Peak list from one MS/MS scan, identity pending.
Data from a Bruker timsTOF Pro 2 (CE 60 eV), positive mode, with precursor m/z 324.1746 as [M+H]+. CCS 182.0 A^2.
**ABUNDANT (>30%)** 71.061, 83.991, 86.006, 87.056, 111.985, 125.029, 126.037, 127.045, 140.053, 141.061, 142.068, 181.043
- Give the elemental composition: C16H25N3O2S
- Name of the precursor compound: 4-(2-tert-butyl-1,3-thiazole-5-carbonyl)-3-(2-methylpropyl)piperazin-2-one
- Identify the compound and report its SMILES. c1nc(C(C)(C)C)sc1C(=O)N1CCNC(=O)C1CC(C)C
